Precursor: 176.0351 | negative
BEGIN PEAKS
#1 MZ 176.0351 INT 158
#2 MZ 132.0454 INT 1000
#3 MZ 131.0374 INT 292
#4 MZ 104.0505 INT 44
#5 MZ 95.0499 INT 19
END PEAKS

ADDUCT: [M-H]-
NEUTRAL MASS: 177.0426
FORMULA: C9H7NO3
PRECURSOR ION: C9H6NO3-
NAME: 6-Hydroxy-1H-indole-3-carboxylic acid
SMILES: O=C(O)c1c[nH]c2cc(O)ccc12
INSTRUMENT: Orbitrap ID-X
COLLISION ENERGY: merged NCE 20/30/60
